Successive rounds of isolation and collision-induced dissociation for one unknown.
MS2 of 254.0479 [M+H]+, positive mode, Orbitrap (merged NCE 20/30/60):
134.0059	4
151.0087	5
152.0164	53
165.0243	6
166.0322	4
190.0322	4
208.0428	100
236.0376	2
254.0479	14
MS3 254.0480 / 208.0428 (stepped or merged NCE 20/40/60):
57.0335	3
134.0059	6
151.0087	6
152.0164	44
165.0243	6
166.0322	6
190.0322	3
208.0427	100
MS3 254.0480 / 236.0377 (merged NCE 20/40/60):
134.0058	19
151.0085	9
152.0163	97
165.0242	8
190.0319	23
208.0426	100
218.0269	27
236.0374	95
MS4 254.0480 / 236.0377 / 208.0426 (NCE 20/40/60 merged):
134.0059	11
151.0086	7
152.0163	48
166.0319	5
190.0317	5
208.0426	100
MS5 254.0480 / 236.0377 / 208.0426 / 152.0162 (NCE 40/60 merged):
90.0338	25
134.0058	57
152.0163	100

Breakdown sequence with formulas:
C11H12NO4S+, minus CH2O2 gives C10H10NO2S+
C11H12NO4S+, minus H2O gives C11H10NO3S+, minus CO gives C10H10NO2S+, minus C3H4O gives C7H6NOS+
Top-ranked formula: C11H11NO4S
What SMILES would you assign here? CC(O)(Cn1ccc2sccc2c1=O)C(=O)O
